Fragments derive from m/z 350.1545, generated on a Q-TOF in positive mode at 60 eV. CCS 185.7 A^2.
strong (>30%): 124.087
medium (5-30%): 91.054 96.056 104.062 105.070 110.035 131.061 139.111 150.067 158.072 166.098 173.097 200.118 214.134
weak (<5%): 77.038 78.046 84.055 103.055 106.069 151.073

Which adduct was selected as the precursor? [M+H]+. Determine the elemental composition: C17H23N3O3S. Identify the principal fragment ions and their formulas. 214.134 C13H16N3+; 200.118 C12H14N3+; 166.098 C8H12N3O+; 158.072 C9H8N3+. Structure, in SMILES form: CC(C(=O)Nc1cc(C(C)(C)C)nn1-c1ccccc1)S(C)(=O)=O.
